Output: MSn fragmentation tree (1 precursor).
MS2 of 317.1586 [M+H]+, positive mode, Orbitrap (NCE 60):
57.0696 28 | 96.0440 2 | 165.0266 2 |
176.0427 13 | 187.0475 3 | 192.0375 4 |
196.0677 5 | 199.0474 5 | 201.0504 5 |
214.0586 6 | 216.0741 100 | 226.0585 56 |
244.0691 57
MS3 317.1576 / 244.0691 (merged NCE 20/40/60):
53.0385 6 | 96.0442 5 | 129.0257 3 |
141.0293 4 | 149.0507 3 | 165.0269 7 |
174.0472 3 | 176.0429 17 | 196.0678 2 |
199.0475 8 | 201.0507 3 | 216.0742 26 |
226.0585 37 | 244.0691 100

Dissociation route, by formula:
C14H20F3N4O+, minus C4H11N gives C10H9F3N3O+
{"formula": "C14H19F3N4O", "smiles": "C1C(C(=O)NC(C)(C)C)CCN1c1nccc(C(F)(F)F)n1", "name": "N-tert-butyl-1-[4-(trifluoromethyl)pyrimidin-2-yl]pyrrolidine-3-carboxamide"}
